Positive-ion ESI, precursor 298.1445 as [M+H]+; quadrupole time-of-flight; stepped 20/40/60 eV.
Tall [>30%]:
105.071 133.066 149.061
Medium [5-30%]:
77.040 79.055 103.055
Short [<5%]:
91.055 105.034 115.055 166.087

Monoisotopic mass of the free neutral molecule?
297.1365
Candidate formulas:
C11H25ClN3O2P (-0.2 ppm), C15H20FNO4 (-1.4 ppm), C18H19NO3 (+2.5 ppm), C13H20ClN5O (+5.3 ppm), C12H24ClNO5 (+9.8 ppm); 26 CHNOPSFCl formulas within 10 ppm
Neutral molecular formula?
C18H19NO3
Which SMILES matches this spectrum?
c12ccccc1C(NCc1cccc3c1OCCO3)CCO2
